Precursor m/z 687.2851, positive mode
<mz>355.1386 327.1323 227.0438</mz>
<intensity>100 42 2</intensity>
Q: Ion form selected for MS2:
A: [2M+Na]+
Q: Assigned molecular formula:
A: C16H20N4O4
Q: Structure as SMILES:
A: COc1cccc(-n2cc(NC(=O)COCC3CCCO3)nn2)c1
Q: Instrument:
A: Bruker timsTOF Pro 2
Q: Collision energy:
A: 40 eV
Q: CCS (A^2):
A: 265.4
